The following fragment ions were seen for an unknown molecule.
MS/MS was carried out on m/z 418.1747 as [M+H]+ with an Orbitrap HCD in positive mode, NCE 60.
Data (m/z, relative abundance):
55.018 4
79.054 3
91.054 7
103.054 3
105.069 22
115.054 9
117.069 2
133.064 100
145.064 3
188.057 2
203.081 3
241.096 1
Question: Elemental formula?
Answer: C24H23N3O4
Question: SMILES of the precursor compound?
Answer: c1(-c2ccc(=O)n(C3CN(C(=O)C4OCCc5ccccc54)C3)n2)ccccc1OC
